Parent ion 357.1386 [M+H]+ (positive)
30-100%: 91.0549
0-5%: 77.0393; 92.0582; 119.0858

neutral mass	356.1307
formula	C18H20N4O2S
fragments	91.0549 C7H7+
diagnostic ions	91.0549 = benzyl/tropylium
smiles	CC(C)c1cccc(S(=O)(=O)Nc2cn(Cc3ccccc3)nn2)c1
instrument	Bruker timsTOF Pro 2
collision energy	40 eV
ccs	259.4
